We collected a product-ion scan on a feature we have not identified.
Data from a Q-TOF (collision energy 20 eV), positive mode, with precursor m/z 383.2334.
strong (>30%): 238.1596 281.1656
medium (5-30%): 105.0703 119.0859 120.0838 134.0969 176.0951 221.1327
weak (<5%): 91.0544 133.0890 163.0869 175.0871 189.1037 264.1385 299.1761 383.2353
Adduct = [M+H]+
Formula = C23H30N2O3
Smiles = O(Cc1ccc(CNC(=O)NCc2ccc(CC)cc2)cc1)C1CCOCC1
Name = 3-[(4-ethylphenyl)methyl]-1-({4-[(oxan-4-yloxy)methyl]phenyl}methyl)urea
